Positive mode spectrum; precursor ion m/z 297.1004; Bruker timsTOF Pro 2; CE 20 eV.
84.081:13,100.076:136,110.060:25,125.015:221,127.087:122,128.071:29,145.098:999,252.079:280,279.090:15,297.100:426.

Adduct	[M+H]+
Neutral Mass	296.0928
Formula	C14H17ClN2O3
Fragments	252.079 C13H15ClNO2+; 145.098 C6H13N2O2+; 127.087 C6H11N2O+; 125.015 C7H6Cl+; 100.076 C5H10NO+
Neutral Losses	CH3NO (formamide (or NH3 + CO)) to 252.079
Smiles	NC(=O)C1(O)CCCN(C(=O)Cc2ccccc2Cl)C1
